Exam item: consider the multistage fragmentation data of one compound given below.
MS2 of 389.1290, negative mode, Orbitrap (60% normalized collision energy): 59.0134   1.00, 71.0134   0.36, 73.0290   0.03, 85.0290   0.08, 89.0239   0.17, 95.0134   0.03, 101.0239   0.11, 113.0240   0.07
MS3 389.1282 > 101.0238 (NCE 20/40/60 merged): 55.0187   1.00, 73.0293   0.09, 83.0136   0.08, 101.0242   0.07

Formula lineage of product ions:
C13H25O13- -(C9H20O10)-> C4H5O3-
{"adduct": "[M+HCOO]-", "formula": "C12H24O11", "np_class": "Carbohydrates / Saccharides", "smiles": "OCC(O)C(O)C(OC1OC(CO)C(O)C(O)C1O)C(O)CO", "reported_from": "Helianthus annuus"}
